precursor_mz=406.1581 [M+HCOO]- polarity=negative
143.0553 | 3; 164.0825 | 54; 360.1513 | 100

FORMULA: C19H21F2N3O2
RDBE: 10
SMILES: Cn1cc(C2CC2C(=O)NC2CCCc3cc(OC(F)F)ccc32)cn1
INSTRUMENT: Bruker timsTOF Pro 2
COLLISION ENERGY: stepped 20/40/60 eV
CCS: 195.6
